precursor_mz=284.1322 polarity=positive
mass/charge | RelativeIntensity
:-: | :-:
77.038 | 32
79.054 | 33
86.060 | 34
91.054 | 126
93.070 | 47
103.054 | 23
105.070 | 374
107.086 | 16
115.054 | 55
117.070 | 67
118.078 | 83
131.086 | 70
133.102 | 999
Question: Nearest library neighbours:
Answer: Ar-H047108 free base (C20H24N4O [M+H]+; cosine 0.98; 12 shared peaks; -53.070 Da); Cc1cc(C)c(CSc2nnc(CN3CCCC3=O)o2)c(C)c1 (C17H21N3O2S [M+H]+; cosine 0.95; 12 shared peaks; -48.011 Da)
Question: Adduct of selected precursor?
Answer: [M+H]+
Question: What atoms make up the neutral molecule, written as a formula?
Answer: C14H21NO3S
Question: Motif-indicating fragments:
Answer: 77.038 = phenyl
Question: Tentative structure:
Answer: Cc1cc(S(=O)(=O)N2CCOCC2)c(C)c(C)c1C
Question: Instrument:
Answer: Bruker timsTOF Pro 2
Question: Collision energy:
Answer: 40 eV
Question: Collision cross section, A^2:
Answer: 162.2
